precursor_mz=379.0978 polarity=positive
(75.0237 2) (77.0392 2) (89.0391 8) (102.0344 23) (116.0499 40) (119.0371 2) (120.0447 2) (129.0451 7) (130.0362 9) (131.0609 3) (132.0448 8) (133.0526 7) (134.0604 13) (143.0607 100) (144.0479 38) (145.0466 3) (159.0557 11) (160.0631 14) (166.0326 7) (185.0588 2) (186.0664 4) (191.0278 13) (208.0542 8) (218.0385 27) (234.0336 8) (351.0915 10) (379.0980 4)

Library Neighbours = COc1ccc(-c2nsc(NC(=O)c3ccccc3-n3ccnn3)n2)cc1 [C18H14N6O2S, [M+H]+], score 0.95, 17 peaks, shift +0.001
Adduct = [M+H]+
Formula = C18H14N6O2S
Diagnostic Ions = 77.0392 = phenyl
Rdbe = 15
Groups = amide, methoxy, benzene ring
Smiles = COc1cccc(-c2nsc(NC(=O)c3ccccc3-n3ccnn3)n2)c1
Name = N-[3-(3-methoxyphenyl)-1,2,4-thiadiazol-5-yl]-2-(1H-1,2,3-triazol-1-yl)benzamide
Instrument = Bruker timsTOF Pro 2
Collision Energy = stepped 20/40/60 eV
Ccs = 257.8
